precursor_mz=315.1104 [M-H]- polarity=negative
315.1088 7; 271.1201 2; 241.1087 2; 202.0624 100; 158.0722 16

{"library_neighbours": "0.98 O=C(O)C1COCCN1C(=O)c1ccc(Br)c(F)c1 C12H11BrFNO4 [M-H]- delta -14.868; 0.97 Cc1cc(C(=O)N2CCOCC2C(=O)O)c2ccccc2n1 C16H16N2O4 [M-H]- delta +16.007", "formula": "C15H16N4O4", "precursor_ion": "C15H15N4O4-", "fragments": "158.0722 C9H8N3-", "smiles": "Cc1cc(C(=O)N2CCOCC2C(=O)O)ccc1-n1cncn1", "instrument": "Bruker timsTOF Pro 2", "collision_energy": "20 eV", "ccs": "179.3"}
